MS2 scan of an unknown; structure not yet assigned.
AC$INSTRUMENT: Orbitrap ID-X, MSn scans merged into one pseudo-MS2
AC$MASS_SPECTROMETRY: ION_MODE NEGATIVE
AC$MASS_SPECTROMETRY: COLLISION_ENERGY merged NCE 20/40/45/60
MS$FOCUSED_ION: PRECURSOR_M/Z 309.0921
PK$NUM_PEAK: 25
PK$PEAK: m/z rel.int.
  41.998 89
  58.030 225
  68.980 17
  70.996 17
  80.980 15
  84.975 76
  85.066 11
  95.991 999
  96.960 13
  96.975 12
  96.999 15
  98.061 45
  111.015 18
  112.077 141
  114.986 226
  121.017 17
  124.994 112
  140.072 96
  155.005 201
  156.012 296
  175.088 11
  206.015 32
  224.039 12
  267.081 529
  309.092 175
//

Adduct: [M-H]-
Fragments: 267.081 C12H15N2O3S-, 156.012 C6H6NO2S-, 95.991 C4H2NS-
Diagnostic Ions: 41.998 = cyanate
Formula: C14H18N2O4S
Smiles: COC(=O)c1csc(NC(=O)C2(C)CCN(C(C)=O)C2)c1
